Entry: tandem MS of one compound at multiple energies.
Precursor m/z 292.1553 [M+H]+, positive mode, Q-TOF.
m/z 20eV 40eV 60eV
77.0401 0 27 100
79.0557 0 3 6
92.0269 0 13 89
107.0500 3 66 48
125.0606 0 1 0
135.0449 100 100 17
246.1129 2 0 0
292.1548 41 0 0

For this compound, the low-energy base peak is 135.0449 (C8H7O2+) and the high-energy base peak is 77.0401 (C6H5+).
Question: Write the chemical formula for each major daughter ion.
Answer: 135.0449 C8H7O2+; 107.0500 C7H7O+; 92.0269 C6H4O+; 77.0401 C6H5+
Question: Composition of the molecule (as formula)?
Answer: C16H21NO4
Question: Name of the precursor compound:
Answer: ethyl 1-(3-methoxybenzoyl)piperidine-4-carboxylate
Question: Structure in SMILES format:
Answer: C1CN(C(=O)c2cccc(OC)c2)CCC1C(=O)OCC
